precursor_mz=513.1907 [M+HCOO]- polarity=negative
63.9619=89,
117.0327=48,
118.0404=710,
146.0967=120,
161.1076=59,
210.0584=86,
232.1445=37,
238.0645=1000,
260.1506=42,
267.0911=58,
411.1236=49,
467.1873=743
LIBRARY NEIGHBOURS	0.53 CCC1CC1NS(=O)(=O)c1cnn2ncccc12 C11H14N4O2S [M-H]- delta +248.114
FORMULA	C23H28N6O3S
FRAGMENTS	238.0645 C10H12N3O2S-; 161.1076 C10H13N2-; 146.0967 C10H12N-; 118.0404 C6H4N3-; 63.9619 O2S-
SMILES	CCC(C)n1nnc2cc(S(=O)(=O)N(C)CC(=O)NCCc3c[nH]c4ccccc34)ccc21
INSTRUMENT	Orbitrap ID-X
COLLISION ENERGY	stepped or merged NCE 15/20/60
